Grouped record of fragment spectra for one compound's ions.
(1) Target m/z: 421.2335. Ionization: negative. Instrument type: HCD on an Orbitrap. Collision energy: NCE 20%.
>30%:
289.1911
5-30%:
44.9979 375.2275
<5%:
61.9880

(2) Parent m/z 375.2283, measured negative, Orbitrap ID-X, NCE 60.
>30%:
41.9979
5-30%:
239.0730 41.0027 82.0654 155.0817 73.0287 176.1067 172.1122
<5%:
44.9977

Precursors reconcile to 376.2353 from 421.2335 as [M+HCOO]-, 376.2356 from 375.2283 as [M-H]-.
Question: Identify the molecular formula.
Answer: C21H32N2O4
Question: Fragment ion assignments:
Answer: from the [M+HCOO]- precursor, 375.2275 C21H31N2O4-; 289.1911 C17H25N2O2-; 44.9979 CHO2-
Question: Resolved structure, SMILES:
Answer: COC(=O)CCNC(=O)C(CC(C)C)NC(=O)c1ccc(C(C)(C)C)cc1
